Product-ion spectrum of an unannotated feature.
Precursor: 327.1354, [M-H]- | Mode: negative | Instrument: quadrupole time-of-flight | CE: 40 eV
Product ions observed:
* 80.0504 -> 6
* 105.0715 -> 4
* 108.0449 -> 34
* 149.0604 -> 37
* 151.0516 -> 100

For [M-H]- the neutral molecule weighs 327.1354 + 1.0073 = 328.1427.
Against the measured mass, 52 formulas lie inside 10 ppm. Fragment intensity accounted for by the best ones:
C11H20N8O2S -1.0 ppm, 100%
C18H20N2O4 +1.1 ppm, 100%
C15H21FN2O5 -2.4 ppm, 100%
C13H21ClN6O2 +3.7 ppm, 100%
C12H21N6O3P +4.3 ppm, 100%
Tied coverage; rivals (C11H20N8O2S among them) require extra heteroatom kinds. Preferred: C18H20N2O4, +1.1 ppm, RDBE 10.
Identify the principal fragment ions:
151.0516 C7H7N2O2-, loss of C11H12O2
149.0604 C9H9O2-, loss of C9H10N2O2
108.0449 C6H6NO-, loss of C12H13NO3
105.0715 C8H9-, loss of C10H10N2O4
80.0504 C5H6N-, loss of C13H13NO4
The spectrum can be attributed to 2-benzyl-3-[(1-methyl-2-oxo-1,2-dihydropyridin-4-yl)formamido]butanoic acid, C18H20N2O4, CC(NC(=O)c1ccn(C)c(=O)c1)C(Cc1ccccc1)C(=O)O.
